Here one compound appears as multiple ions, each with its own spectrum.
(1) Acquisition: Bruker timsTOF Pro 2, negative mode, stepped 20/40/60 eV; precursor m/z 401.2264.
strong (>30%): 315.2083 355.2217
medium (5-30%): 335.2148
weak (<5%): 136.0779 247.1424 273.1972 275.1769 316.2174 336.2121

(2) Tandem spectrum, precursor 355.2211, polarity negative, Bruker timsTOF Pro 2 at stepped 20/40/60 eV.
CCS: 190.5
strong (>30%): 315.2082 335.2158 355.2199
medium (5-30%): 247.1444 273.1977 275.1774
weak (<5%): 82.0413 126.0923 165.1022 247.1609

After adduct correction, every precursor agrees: 356.2282 from 401.2264 as [M+HCOO]-, 356.2284 from 355.2211 as [M-H]-.
formula: C19H30F2N2O2
fragments: from the [M+HCOO]- precursor, 355.2217 C19H29F2N2O2-; 315.2083 C19H27N2O2-; 273.1972 C17H25N2O-
smiles: CC(C(=O)N1CCC(C2(NC(=O)CC(C)(F)F)CC2)CC1)C1CCC1
name: N-{1-[1-(2-cyclobutylpropanoyl)piperidin-4-yl]cyclopropyl}-3,3-difluorobutanamide
